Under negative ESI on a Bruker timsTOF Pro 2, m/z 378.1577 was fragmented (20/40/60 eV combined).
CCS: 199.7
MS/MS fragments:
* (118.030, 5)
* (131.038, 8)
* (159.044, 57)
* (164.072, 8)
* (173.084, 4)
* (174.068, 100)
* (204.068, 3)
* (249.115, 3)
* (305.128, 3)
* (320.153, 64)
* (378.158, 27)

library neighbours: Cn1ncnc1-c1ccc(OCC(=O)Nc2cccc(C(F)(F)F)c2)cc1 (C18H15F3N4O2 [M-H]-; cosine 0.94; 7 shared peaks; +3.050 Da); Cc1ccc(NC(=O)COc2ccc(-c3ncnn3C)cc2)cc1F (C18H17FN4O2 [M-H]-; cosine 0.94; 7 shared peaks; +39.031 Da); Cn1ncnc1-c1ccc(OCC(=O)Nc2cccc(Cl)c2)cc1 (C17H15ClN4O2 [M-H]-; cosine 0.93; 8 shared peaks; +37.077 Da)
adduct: [M-H]-
formula: C20H21N5O3
smiles: CCNC(=O)c1cccc(NC(=O)COc2ccc(-c3ncnn3C)cc2)c1
